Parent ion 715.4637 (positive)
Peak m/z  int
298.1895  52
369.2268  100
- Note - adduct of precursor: [2M+Na]+
- Formula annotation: C19H30N4O2
- Ring/double-bond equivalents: 7
- Predicted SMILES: CCNC(=O)N1CCC(Nc2cccc(C(=O)N(CC)CC)c2)CC1
- Identify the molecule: 4-{[3-(diethylcarbamoyl)phenyl]amino}-N-ethylpiperidine-1-carboxamide
- Which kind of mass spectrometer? Bruker timsTOF Pro 2
- Energy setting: 60 eV
- Collision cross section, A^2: 260.0
